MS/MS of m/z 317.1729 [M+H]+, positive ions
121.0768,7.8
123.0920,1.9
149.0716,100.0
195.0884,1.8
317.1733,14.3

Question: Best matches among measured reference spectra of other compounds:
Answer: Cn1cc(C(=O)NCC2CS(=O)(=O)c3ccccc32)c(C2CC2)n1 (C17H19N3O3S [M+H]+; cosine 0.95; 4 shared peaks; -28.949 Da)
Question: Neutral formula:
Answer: C15H20N6O2
Question: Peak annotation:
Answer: 149.0716 C8H9N2O+; 121.0768 C7H9N2+
Question: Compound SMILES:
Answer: Cn1cc(C(=O)N2CCCC(c3nc(=O)[nH][nH]3)C2)c(C2CC2)n1
Question: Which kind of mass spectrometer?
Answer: Bruker timsTOF Pro 2
Question: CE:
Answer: 20 eV
